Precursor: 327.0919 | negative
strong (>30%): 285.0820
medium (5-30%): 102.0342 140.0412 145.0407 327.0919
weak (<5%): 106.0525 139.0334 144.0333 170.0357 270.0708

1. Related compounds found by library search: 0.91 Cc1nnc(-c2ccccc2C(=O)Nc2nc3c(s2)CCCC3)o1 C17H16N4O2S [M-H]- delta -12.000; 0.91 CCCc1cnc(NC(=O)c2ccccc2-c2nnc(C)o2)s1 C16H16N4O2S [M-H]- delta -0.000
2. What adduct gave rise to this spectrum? [M-H]-
3. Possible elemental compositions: C16H16N4O2S (-0.7 ppm), C12H19ClF2N2O4 (-2.9 ppm), C16H21FO2S2 (+7.5 ppm); 67 CHNOPSFCl formulas within 10 ppm
4. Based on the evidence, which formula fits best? C16H16N4O2S
5. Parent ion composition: C16H15N4O2S-
6. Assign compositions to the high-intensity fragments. 285.0820 C14H13N4OS-, 170.0357 C9H4N3O-, 145.0407 C8H5N2O-, 140.0412 C6H8N2S-, 102.0342 C7H4N-
7. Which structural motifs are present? amide, benzene ring, thiazole
8. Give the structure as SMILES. CCc1nc(NC(=O)c2ccccc2-c2nnc(C)o2)sc1C
9. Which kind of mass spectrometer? Bruker timsTOF Pro 2
10. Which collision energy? stepped 20/40/60 eV
11. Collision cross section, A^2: 178.3
